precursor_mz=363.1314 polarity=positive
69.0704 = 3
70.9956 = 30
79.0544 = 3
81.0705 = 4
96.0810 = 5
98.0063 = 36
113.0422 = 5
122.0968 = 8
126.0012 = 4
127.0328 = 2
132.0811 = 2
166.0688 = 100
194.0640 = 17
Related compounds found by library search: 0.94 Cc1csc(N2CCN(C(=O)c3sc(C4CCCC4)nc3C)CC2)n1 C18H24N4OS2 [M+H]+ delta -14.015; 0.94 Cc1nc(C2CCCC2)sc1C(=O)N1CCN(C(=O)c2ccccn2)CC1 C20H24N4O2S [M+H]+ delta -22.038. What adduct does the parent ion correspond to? [M+H]+. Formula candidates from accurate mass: C17H22N4OS2 (+1.7 ppm), C14H18ClF3N6 (+2.1 ppm), C13H27FO6S2 (+2.2 ppm), C17H22F3O3P (-4.8 ppm); 102 CHNOPSFCl formulas within 10 ppm. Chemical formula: C17H22N4OS2. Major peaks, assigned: 194.0640 C10H12NOS+; 166.0688 C9H12NS+; 126.0012 C5H4NOS+; 98.0063 C4H4NS+; 69.0704 C5H9+. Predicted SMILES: O=C(c1sc(C2CCCC2)nc1C)N1CCN(c2nccs2)CC1. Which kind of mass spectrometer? Bruker timsTOF Pro 2. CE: 60 eV. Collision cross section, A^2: 191.7.
